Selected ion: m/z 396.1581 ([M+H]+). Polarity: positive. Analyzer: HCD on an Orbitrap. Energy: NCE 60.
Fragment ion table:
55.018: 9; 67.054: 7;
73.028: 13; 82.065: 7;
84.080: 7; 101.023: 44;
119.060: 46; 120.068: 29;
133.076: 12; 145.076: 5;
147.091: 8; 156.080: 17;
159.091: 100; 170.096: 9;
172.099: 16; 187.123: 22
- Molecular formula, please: C18H25N3O5S
- Top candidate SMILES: CCOC(=O)CCC(=O)N1CCC(N2c3ccccc3N(C)S2(=O)=O)CC1
